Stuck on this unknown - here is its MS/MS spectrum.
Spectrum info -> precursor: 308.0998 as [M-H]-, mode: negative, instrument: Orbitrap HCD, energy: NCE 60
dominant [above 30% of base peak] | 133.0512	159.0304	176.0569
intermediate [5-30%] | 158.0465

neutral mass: 309.1073
precursor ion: C12H14N5O5-
fragments: 133.0512 C5H9O4-
formula: C12H15N5O5
rdbe: 8
class: Nucleosides, nucleotides, and analogues / Pyrrolopyrimidine nucleosides and nucleotides
np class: Carbohydrates / Nucleosides / Purine nucleos(t)ides
groups: amide; alcohol; aniline nitrogen; pyrimidine
name: sangivamycin
smiles: OC1C(CO)OC(n2cc(C(N)=O)c3c(N)ncnc32)C1O
